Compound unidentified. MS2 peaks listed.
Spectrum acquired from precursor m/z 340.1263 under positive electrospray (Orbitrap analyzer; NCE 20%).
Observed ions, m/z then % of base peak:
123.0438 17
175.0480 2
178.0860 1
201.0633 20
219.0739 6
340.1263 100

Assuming [M+H]+, what neutral mass results? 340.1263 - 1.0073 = 339.1190 Da.
formula_candidates=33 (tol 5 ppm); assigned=C16H16F3N3O2; error=-1.3 ppm; rdbe=9
With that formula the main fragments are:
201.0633 C9H8F3N2+, loss of C7H9NO2
123.0438 C7H7O2+, loss of C9H10F3N3
Which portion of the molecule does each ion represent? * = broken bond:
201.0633 *C1CN(c2cc(C(F)(F)F)ccn2)C1
123.0438 *C(=O)c1cc(C)oc1C
What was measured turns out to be c1(C)cc(C(=O)NC2CN(c3cc(C(F)(F)F)ccn3)C2)c(C)o1, i.e. C16H16F3N3O2.
